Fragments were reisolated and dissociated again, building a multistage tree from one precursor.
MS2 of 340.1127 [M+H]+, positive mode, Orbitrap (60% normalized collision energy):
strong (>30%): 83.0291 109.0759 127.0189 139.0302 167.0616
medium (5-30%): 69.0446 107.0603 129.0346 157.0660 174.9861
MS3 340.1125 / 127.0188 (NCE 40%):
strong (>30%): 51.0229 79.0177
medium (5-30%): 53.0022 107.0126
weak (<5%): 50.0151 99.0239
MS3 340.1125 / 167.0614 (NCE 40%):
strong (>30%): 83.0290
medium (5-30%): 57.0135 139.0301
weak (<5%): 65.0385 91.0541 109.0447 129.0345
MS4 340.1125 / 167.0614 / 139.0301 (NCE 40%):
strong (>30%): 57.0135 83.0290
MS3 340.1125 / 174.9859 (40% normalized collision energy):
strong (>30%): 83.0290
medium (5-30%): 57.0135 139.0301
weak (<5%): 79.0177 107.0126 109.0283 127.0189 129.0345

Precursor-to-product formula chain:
C15H19FN3O3S+, minus C9H15N3 gives C6H4FO3S+
1. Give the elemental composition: C15H18FN3O3S
2. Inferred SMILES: CCOc1ccc(S(=O)(=O)N2CC(Cn3ccnc3)C2)cc1F
